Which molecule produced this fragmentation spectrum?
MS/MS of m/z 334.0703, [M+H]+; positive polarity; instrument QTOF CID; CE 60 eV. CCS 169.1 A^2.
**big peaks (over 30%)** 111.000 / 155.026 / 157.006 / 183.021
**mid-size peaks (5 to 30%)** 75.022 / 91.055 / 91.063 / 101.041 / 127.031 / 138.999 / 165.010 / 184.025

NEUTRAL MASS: 333.0629
PRECURSOR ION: C14H13ClN5O3+
FORMULA: C14H12ClN5O3
RDBE: 11
SMILES: Cn1ncc2c(=O)n(Cc3cc4c(cc3Cl)OCCO4)nnc21
